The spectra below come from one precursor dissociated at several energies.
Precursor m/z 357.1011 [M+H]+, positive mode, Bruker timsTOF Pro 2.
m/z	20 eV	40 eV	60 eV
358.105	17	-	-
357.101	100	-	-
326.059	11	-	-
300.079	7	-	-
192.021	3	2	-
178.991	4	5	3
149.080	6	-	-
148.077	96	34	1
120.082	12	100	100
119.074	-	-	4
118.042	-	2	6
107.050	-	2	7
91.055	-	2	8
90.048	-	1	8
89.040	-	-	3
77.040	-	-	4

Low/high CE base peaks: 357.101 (C19H18ClN2O3+) / 120.082 (C8H10N+).
1. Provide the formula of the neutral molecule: C19H17ClN2O3
2. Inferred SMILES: c1cc2oc(C(=O)N(C)Cc3ccc(C(=O)NC)cc3)cc2cc1Cl
